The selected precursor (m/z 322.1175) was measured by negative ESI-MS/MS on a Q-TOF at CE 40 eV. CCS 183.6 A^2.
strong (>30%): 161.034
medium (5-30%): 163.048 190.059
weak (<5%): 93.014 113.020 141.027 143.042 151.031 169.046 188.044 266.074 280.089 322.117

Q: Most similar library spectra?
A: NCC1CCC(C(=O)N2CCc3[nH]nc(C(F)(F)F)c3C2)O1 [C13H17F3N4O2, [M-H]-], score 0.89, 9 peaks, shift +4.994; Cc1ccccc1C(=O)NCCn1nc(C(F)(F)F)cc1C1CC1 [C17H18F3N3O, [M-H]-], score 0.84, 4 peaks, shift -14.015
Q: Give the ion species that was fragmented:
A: [M-H]-
Q: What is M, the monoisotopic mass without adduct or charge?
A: 323.1245
Q: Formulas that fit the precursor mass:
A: C16H16F3N3O (+0.7 ppm), C11H19F2N5O2S (+6.3 ppm), C11H23ClN5O2P (-9.3 ppm); 45 CHNOPSFCl formulas within 10 ppm
Q: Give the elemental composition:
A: C16H16F3N3O
Q: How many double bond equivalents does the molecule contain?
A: 9
Q: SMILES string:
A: Cc1ccccc1CC(=O)N1CCc2[nH]nc(C(F)(F)F)c2C1
